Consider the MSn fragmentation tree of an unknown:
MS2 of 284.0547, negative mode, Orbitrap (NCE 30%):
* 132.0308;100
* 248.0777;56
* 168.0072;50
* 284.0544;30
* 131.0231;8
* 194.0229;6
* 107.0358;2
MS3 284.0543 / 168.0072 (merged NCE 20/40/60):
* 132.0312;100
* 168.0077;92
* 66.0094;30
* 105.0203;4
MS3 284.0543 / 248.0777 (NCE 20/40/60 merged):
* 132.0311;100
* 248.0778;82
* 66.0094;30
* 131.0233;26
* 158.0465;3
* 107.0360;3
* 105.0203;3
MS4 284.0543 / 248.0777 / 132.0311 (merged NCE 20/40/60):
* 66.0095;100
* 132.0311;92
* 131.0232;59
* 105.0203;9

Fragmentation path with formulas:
C10H11ClN5O3-, minus C5H8O3 gives C5H3ClN5-
C10H11ClN5O3-, minus ClH gives C10H10N5O3-, minus C5H8O3 gives C5H2N5-
1. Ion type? [M-H]-
2. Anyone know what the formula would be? C10H12ClN5O3
3. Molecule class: Nucleosides, nucleotides, and analogues > Purine nucleosides > Purine 2-deoxyribonucleosides
4. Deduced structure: OC1CC(n2cnc3c(N)nc(Cl)nc32)OC1CO
5. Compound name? Cladribine
